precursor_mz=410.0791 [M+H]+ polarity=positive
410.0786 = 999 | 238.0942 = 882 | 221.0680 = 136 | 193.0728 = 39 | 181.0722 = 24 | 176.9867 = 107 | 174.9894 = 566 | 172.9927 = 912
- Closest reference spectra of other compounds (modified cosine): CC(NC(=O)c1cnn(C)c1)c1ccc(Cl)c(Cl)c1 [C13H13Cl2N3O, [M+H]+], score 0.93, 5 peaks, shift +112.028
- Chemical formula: C17H17Cl2N5O3
- Structure, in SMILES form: CC(NC(=O)Cn1cnc2c1c(=O)n(C)c(=O)n2C)c1ccc(Cl)cc1Cl
- MS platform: Bruker timsTOF Pro 2
- Energy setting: 20 eV
- Collision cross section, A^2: 192.6
